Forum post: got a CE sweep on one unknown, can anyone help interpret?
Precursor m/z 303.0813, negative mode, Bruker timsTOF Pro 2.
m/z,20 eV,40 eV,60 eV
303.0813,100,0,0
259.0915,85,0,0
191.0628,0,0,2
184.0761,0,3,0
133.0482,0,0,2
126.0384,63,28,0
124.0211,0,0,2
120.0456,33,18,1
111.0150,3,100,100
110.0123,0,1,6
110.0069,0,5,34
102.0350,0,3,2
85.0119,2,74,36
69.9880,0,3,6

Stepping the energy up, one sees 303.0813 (C15H15N2O3S-) lose its lead to 111.0150 (C5H5NS-).
adduct	[M-H]-
fragments	259.0915 C14H15N2OS-, 126.0384 C6H8NS-, 120.0456 C7H6NO-, 111.0150 C5H5NS-, 110.0069 C5H4NS-
formula	C15H16N2O3S
smiles	Cc1nc(C)c(CCNC(=O)c2cccc(C(=O)O)c2)s1
name	3-{[2-(2,4-dimethyl-1,3-thiazol-5-yl)ethyl]carbamoyl}benzoic acid
